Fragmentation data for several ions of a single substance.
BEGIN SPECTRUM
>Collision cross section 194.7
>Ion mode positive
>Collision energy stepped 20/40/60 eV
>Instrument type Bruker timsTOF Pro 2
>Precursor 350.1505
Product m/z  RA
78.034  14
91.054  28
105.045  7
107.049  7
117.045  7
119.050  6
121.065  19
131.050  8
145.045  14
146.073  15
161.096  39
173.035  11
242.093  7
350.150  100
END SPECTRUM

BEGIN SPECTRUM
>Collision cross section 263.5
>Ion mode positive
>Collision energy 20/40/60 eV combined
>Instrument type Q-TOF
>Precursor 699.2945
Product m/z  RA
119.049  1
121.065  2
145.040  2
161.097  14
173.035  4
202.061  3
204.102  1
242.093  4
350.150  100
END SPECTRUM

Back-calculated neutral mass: 349.1432 from 350.1505 as [M+H]+, 349.1436 from 699.2945 as [2M+H]+.
Determine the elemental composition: C20H19N3O3
Base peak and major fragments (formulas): from the [2M+H]+ precursor, 350.150 C20H20N3O3+; 242.093 C13H12N3O2+; 173.035 C9H5N2O2+; 161.097 C11H13O+
Candidate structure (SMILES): COc1ccccc1C1CCN(C(=O)c2cc(-c3ccccn3)no2)C1
What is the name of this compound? 2-{5-[3-(2-methoxyphenyl)pyrrolidine-1-carbonyl]-1,2-oxazol-3-yl}pyridine
